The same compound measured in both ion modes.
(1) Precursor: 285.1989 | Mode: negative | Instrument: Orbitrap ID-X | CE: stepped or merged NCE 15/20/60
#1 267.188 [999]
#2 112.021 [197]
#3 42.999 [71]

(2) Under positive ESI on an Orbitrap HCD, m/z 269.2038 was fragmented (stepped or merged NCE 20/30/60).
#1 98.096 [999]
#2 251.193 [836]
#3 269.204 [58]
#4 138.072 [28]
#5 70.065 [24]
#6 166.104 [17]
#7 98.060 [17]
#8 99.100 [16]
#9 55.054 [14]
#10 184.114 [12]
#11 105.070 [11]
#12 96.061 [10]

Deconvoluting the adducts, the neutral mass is 286.2062 from 285.1989 as [M-H]-, 286.2071 from 269.2038 as [M+H-H2O]+.
Elemental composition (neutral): C13H27BN2O4. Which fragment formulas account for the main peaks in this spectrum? from the [M-H]- precursor, 267.188 C13H24BN2O3-; 42.999 BO2-. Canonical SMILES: NC(CCCCB(O)O)(CCN1CCCCC1)C(=O)O. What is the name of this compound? Arginase inhibitor 1.
